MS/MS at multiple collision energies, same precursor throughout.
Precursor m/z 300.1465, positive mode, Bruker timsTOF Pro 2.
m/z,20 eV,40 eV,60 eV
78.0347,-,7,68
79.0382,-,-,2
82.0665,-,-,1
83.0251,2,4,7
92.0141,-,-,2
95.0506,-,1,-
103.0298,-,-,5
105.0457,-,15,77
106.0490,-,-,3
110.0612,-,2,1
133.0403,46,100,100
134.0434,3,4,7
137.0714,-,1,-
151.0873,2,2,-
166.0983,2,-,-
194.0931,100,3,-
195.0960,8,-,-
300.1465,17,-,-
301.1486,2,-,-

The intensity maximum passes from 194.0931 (C9H12N3O2+) at low energy to 133.0403 (C7H5N2O+) at high energy.
{"adduct": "[M+H]+", "fragments": "194.0931 C9H12N3O2+, 133.0403 C7H5N2O+, 105.0457 C6H5N2+, 78.0347 C5H4N+", "formula": "C15H17N5O2", "smiles": "Cc1noc(C2CCCN(C(=O)c3cc(C#N)cn3C)C2)n1", "name": "1-methyl-5-[3-(3-methyl-1,2,4-oxadiazol-5-yl)piperidine-1-carbonyl]-1H-pyrrole-3-carbonitrile"}
